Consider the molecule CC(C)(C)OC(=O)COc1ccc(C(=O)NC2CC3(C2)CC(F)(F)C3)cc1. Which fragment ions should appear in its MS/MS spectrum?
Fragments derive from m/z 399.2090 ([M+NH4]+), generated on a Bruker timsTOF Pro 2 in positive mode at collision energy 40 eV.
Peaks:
strong (>30%): 105.034 [C7H5O+] 167.086
medium (5-30%): 77.039 [C6H5+] 191.119
weak (<5%): 148.075 [C9H10NO+] 152.062 165.070 166.077
CCS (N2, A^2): 202.3
